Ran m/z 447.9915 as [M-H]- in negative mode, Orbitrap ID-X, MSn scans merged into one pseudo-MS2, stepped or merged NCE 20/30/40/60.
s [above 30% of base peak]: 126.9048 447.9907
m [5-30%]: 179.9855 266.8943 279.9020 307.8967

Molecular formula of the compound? C15H17ClIN3O3
Canonical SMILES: C=CC(=O)N1CCN(C(=O)CNc2cc(I)c(Cl)cc2O)CC1
Name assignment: K-Ras(G12C) inhibitor 12
